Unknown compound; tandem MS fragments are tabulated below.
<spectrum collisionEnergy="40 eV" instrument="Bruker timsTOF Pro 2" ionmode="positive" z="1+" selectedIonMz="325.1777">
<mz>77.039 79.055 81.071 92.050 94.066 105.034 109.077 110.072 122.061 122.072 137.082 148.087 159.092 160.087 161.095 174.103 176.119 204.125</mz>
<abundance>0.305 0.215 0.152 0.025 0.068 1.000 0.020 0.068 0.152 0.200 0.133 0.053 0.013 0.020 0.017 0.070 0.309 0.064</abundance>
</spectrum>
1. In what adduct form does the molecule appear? [M+H]+
2. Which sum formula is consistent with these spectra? C17H20N6O
3. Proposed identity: N-{1-[2-(3-cyanopropyl)-2H-1,2,3,4-tetrazol-5-yl]cyclopentyl}benzamide
4. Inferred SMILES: C1CCCC1(NC(=O)c1ccccc1)c1nnn(CCCC#N)n1
